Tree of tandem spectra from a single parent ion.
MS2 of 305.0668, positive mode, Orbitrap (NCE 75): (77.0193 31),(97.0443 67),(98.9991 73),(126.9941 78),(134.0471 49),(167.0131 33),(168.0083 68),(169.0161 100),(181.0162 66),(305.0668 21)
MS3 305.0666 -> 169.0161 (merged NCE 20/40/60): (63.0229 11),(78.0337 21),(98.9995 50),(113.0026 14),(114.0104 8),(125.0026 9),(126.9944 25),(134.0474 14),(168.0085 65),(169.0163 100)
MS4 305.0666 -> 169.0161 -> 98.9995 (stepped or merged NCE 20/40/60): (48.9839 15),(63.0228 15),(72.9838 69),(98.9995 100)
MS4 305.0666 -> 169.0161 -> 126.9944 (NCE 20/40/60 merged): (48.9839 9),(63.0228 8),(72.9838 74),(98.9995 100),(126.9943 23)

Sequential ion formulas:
C13H13ClF3N2O+ -(C6H7F3)-> C7H6ClN2O+ -(CH2N2)-> C6H4ClO+
ADDUCT	[M+H]+
FORMULA	C13H12ClF3N2O
SMILES	FC(F)(F)C1CCN(c2nc3ccc(Cl)cc3o2)CC1
